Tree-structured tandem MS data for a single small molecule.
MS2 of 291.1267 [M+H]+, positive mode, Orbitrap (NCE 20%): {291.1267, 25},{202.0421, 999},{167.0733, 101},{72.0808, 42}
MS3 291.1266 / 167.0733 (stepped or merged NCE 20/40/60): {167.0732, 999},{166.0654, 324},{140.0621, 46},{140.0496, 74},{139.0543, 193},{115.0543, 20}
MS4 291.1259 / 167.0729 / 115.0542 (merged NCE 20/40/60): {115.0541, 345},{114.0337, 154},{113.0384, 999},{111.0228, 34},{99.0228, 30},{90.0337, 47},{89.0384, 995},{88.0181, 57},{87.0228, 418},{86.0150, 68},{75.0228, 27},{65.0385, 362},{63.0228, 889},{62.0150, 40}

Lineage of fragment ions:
C16H20ClN2O+, minus C4H11ClNO gives C12H9N+
State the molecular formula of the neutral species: C16H19ClN2O. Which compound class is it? Benzenoids > Benzene and substituted derivatives > Benzylethers. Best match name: carbinoxamine. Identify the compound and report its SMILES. CN(C)CCOC(c1ccc(Cl)cc1)c1ccccn1.
